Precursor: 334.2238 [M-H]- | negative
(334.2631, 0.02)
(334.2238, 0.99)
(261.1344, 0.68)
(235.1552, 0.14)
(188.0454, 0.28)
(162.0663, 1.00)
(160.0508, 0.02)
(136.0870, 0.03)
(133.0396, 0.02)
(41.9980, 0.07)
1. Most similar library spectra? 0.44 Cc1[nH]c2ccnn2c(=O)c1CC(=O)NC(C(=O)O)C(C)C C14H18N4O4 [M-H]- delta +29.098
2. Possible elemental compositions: C12H30ClN9 (-0.6 ppm), C17H29N5O2 (-3.1 ppm), C15H28F3N5 (+4.2 ppm), C17H34FNO2S (+4.9 ppm); 6 CHNOPSFCl formulas within 5 ppm
3. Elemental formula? C17H29N5O2
4. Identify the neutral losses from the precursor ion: C4H11N (diethylamine) to 261.1344
5. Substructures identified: urea; pyridine
6. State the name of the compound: N'-(5-{[(diethylamino)carbonyl]amino}-2,6-dimethyl-3-pyridinyl)-N,N-diethylurea
7. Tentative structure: CCN(CC)C(=O)Nc1cc(NC(=O)N(CC)CC)c(C)nc1C
8. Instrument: Orbitrap ID-X
9. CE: merged NCE 20/45/60
